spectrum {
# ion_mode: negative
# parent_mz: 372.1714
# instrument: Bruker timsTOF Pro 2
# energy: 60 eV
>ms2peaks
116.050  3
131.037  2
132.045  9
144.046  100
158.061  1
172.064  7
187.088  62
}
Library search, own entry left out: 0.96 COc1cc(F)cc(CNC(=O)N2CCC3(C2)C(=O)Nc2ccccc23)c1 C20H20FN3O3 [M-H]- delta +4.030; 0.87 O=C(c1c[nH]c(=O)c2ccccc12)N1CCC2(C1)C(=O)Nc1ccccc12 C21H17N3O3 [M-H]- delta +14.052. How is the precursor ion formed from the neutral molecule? [M-H]-. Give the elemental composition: C23H23N3O2. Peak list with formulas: 187.088 C11H11N2O-, 172.064 C10H8N2O-, 144.046 C9H6NO-, 132.045 C8H6NO-. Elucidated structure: O=C(NCC1C2Cc3ccccc3C12)N1CCC2(C1)C(=O)Nc1ccccc12.
